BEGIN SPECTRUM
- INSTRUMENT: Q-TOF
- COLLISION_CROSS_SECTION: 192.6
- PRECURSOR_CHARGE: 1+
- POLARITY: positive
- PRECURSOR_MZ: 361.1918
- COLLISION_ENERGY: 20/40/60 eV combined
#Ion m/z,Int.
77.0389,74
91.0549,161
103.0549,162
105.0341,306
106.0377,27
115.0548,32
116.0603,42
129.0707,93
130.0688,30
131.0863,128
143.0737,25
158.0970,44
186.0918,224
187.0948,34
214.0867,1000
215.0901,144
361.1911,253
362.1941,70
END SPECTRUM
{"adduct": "[M+H]+", "formula": "C23H24N2O2", "groups": "amide; benzene ring", "smiles": "O=C(CCCc1ncc(-c2ccccc2)o1)NCC1(c2ccccc2)CC1"}
